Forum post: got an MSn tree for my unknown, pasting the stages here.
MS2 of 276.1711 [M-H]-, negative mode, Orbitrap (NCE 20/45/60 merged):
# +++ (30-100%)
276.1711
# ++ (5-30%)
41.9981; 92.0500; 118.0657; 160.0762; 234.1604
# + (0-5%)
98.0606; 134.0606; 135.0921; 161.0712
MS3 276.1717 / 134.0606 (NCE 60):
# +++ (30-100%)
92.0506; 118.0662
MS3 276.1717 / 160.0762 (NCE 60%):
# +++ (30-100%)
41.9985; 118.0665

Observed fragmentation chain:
C15H22N3O2-, minus C7H14N2O gives C8H8NO-
C15H22N3O2-, minus C5H12N2O gives C10H10NO-
Question: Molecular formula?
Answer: C15H23N3O2
Question: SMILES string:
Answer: N(C(C)=O)c1cccc(C(C)NC(=O)CCCNC)c1
